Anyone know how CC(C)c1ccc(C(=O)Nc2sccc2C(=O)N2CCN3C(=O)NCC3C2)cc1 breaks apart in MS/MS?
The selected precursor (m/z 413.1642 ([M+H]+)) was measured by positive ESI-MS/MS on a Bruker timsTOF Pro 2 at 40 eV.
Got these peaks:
91.054 30 C7H7+
119.086 32 C9H11+
142.098 534 C6H12N3O+
147.081 999 C10H11O+
272.074 216 C15H14NO2S+
Ion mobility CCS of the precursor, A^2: 195.5
